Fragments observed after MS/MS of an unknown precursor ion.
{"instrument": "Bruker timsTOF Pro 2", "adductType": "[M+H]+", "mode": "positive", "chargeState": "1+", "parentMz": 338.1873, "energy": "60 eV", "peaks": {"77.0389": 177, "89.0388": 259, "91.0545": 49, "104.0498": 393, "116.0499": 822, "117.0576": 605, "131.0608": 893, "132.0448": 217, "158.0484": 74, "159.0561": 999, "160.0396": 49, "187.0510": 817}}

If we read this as [M+H]+, the neutral should be 338.1873 - 1.0073 = 337.1800 Da.
29 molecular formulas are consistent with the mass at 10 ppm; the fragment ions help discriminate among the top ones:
C17H24FN3O3 -0.4 ppm, 85%
C20H23N3O2 +3.0 ppm, 100%
C15H24ClN7 +5.5 ppm, 85%
C17H27N3O2S -7.0 ppm, 85%
C20H23N3O2 was retained as the molecular formula: +3.0 ppm, RDBE 11, best fragment agreement.
Explained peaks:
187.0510 C10H7N2O2+, loss of C10H17N
159.0561 C9H7N2O+, loss of C11H17NO
132.0448 C8H6NO+, loss of C12H18N2O
131.0608 C8H7N2+, loss of C12H17NO2
117.0576 C8H7N+, loss of C12H17N2O2
116.0499 C8H6N+, loss of C12H18N2O2
104.0498 C7H6N+, loss of C13H18N2O2
89.0388 C7H5+, loss of C13H19N3O2
77.0389 C6H5+, loss of C14H19N3O2; phenyl
Substructures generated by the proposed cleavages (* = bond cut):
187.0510 *C(=O)c1ccc(-n2cc[nH]c2=O)cc1
159.0561 *c1ccc(-n2cc[nH]c2=O)cc1
77.0389 *c1ccc(*)cc1
In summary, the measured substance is C(=O)(c1ccc(-n2cc[nH]c2=O)cc1)N1CC(C2CC2)CC1C1CC1, of composition C20H23N3O2.
